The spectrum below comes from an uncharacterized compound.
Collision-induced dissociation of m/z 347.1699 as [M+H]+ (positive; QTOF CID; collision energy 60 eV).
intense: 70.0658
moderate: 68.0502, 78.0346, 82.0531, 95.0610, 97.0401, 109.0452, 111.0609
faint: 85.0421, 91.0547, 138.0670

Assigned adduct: [M+H]+. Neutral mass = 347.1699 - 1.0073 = 346.1626 Da.
Mass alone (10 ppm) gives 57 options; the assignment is C15H21F3N4O2, error +2.8 ppm, RDBE 6.
Key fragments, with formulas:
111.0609 C7H8F+, loss of C8H14F2N4O2
109.0452 C7H6F+, loss of C8H16F2N4O2
97.0401 C4H5N2O+, loss of C11H17F3N2O
82.0531 C4H6N2+, loss of C11H16F3N2O2
70.0658 C4H8N+, loss of C11H14F3N3O2; pyrrolinium (proline/pyrrolidine immonium)
68.0502 C4H6N+, loss of C11H16F3N3O2
These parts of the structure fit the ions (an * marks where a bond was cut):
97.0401 *C(*)c1noc(C)n1
70.0658 *C1CCCN1*
68.0502 *C1CCCN1*
We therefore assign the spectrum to Cc1nc(C2CCCN2C(=O)NC(C2CCCC2)C(F)(F)F)no1, a compound of formula C15H21F3N4O2.
